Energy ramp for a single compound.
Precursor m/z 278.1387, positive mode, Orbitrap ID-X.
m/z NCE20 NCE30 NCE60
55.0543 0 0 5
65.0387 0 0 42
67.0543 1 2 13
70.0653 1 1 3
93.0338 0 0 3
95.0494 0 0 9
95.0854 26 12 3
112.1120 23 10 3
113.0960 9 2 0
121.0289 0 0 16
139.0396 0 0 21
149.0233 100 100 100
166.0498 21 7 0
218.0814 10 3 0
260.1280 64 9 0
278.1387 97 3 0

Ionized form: [M+H]+
What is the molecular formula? C15H19NO4
Putative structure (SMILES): O=C(O)c1ccc(C(=O)N2CCCC2CCCO)cc1
